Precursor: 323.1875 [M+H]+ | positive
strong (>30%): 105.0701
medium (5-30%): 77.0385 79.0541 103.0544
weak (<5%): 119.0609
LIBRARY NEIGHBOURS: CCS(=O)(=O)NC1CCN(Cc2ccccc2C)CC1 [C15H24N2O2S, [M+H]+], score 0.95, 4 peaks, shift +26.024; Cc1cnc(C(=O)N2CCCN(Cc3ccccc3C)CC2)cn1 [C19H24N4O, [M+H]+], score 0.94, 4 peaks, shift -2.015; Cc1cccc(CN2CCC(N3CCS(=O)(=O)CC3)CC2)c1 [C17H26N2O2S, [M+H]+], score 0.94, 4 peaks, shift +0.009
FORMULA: C19H22N4O
PRECURSOR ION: C19H23N4O+
SMILES: Cc1cccc(CNC(=O)NCCCn2cnc3ccccc32)c1
INSTRUMENT: Bruker timsTOF Pro 2
COLLISION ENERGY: 60 eV
CCS: 173.0
